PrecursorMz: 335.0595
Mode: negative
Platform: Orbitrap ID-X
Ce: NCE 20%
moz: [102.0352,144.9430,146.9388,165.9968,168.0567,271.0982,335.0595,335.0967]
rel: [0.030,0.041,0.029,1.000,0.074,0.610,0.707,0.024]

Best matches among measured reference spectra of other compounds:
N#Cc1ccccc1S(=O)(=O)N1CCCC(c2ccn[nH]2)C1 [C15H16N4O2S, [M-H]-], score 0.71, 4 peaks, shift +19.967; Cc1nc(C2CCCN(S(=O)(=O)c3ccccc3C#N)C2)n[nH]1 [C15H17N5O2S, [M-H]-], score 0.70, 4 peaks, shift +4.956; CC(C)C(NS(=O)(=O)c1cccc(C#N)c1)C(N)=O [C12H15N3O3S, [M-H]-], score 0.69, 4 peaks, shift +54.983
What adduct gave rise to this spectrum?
[M-H]-
Elemental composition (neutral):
C17H12N4O2S
Product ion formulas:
168.0567 C10H6N3-, 165.9968 C7H4NO2S-, 102.0352 C7H4N-
Structural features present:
aniline nitrogen; nitrile; sulfonamide; benzene ring; indole
Any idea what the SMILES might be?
Cc1ccc(NS(=O)(=O)c2cccc(C#N)c2)c2[nH]cc(C#N)c12
